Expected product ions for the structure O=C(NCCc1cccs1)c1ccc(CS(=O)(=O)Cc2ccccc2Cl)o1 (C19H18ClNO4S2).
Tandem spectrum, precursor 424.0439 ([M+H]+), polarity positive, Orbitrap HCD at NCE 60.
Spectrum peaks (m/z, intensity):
79.0174:16 81.0331:28 96.0440:12 97.0102:18 108.0202:34 108.0440:98 111.0259:32 124.0389:28 136.0390:100 149.0417:16 177.0368:24 205.0319:34
